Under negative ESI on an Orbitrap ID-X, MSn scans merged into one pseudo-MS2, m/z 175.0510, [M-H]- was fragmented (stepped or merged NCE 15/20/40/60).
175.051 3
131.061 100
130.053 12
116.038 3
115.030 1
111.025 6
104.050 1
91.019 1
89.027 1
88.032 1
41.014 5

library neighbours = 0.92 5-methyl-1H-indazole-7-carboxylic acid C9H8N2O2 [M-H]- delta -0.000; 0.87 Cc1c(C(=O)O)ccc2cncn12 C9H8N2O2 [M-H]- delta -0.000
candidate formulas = C9H8N2O2 (-1.7 ppm), C4H9ClN6 (+3.1 ppm)
formula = C9H8N2O2
smiles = Cc1ccc2[nH]nc(C(=O)O)c2c1
name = 5-methyl-1h-indazole-3-carboxylic acid
